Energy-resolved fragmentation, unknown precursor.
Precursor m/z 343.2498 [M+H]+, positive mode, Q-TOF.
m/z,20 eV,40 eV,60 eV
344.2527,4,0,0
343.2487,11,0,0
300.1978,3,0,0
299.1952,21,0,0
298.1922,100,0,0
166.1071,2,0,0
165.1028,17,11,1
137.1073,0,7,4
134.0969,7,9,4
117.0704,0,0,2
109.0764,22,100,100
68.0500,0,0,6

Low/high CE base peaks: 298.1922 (C18H24N3O+) / 109.0764 (C6H9N2+).
1. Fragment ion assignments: 298.1922 C18H24N3O+, 165.1028 C9H13N2O+, 109.0764 C6H9N2+
2. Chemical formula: C20H30N4O
3. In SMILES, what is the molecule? Cc1ccc(C(CNC(=O)C(C)Cc2c(C)n[nH]c2C)N(C)C)cc1
